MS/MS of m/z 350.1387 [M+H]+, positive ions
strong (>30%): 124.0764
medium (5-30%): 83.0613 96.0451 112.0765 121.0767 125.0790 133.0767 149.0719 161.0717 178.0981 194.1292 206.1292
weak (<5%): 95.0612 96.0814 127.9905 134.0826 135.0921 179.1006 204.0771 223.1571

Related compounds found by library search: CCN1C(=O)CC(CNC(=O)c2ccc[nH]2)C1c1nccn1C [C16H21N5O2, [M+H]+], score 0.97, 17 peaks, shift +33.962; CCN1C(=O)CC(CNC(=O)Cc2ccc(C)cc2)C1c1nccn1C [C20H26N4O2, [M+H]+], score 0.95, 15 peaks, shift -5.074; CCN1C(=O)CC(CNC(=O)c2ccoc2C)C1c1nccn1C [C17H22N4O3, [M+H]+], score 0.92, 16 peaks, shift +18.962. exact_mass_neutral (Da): 349.1306. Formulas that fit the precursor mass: C16H20ClN5O2 (+2.5 ppm), C11H18ClF2N9 (-7.9 ppm), C10H19N7O7 (-9.1 ppm); 72 CHNOPSFCl formulas within 10 ppm. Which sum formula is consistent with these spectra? C16H20ClN5O2. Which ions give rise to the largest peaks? 178.0981 C9H12N3O+, 124.0764 C7H10NO+, 121.0767 C7H9N2+, 96.0451 C5H6NO+, 83.0613 C4H7N2+. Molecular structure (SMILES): CCN1C(=O)CC(CNC(=O)c2cc(Cl)c[nH]2)C1c1nccn1C. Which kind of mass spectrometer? Bruker timsTOF Pro 2. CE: 40 eV. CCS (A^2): 183.0.
